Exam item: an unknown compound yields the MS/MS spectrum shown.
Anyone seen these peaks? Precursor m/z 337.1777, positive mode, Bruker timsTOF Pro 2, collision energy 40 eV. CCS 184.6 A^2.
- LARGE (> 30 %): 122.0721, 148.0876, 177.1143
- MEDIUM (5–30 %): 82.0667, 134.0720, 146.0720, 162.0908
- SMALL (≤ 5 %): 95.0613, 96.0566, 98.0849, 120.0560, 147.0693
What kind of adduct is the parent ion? [M+H]+. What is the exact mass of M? 336.1699. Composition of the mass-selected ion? C18H21N6O+. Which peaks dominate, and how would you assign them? 177.1143 C9H13N4+; 148.0876 C8H10N3+; 134.0720 C7H8N3+; 122.0721 C6H8N3+; 82.0667 C5H8N+. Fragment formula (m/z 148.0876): C8H10N3+. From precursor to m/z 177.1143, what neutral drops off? C9H8N2O. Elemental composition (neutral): C18H20N6O. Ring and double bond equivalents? 12. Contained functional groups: tertiary amine; aniline nitrogen; benzene ring; piperazine. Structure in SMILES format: c1ccc(-c2noc(CCN3CCN(c4cnccn4)CC3)n2)cc1.
